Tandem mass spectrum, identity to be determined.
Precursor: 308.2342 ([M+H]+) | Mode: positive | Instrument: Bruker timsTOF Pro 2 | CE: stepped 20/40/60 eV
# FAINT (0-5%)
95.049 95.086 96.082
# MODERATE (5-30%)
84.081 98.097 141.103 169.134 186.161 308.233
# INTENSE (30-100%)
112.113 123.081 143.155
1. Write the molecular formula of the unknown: C17H29N3O2
2. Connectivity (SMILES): Cc1cc(C(C)NC(=O)N(C)CC2(N(C)C)CCC2)c(C)o1
